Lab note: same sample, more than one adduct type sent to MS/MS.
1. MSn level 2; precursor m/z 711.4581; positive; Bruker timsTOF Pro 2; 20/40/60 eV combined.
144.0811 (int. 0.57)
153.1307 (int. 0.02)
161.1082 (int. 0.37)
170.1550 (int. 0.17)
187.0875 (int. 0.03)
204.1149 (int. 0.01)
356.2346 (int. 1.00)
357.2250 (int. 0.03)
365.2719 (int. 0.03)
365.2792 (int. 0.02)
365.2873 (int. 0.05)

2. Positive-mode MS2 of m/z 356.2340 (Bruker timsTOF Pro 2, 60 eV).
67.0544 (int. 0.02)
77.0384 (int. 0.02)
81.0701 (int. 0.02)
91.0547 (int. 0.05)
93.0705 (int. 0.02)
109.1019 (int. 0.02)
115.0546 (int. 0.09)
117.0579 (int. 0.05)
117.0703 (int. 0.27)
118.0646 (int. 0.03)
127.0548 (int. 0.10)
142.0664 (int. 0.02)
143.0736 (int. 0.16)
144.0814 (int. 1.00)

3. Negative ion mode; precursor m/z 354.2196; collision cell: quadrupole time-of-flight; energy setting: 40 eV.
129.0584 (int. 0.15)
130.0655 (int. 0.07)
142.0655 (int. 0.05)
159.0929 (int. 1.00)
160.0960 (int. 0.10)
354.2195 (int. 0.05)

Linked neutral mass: 355.2254 from 711.4581 as [2M+H]+; 355.2267 from 356.2340 as [M+H]+; 355.2269 from 354.2196 as [M-H]-
formula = C21H29N3O2
fragments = from the [2M+H]+ precursor, 356.2346 C21H30N3O2+; 170.1550 C10H20NO+; 161.1082 C10H13N2+; 144.0811 C10H10N+
smiles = O=C(NCCc1cccc2[nH]ccc12)NC1CCC2(CCOCC2)CC1
